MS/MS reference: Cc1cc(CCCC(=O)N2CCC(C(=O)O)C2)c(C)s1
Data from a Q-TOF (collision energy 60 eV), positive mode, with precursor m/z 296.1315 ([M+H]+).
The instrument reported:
>30%: 91.0553 97.0114 111.0272 125.0428
5-30%: 98.0611 105.0711 119.0865 123.0274 124.0365 139.0584 147.0273 148.0350
